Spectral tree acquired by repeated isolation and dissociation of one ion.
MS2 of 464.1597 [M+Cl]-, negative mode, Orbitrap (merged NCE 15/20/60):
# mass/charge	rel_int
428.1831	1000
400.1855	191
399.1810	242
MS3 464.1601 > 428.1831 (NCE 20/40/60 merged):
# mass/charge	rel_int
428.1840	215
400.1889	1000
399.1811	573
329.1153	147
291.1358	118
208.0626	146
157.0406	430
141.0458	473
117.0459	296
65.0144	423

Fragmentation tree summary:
C23H23ClN7O2- -(ClH)-> C23H22N7O2-
Formula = C23H23N7O2
Smiles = CN1CCN(c2nc(Nc3ccc4c(c3)OCO4)c3cnn(-c4ccccc4)c3n2)CC1
